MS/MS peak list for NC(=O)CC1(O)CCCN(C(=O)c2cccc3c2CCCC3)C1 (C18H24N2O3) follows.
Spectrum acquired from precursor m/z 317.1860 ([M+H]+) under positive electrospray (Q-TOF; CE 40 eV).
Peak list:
<peaks>
m/z 159.081 int 1000
m/z 131.086 int 790
m/z 129.070 int 39
m/z 116.062 int 44
m/z 96.081 int 57
m/z 91.054 int 143
</peaks>
Collision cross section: 174.4
